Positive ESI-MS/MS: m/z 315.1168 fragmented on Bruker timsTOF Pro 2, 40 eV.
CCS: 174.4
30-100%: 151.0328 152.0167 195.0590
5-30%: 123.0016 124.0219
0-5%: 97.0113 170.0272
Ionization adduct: [M+H-H2O]+
MONOISOTOPIC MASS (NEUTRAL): 332.1195
Candidate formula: C17H20N2O3S
Annotated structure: COC1CCc2c(sc(NC(=O)C3CC4CCC3O4)c2C#N)C1
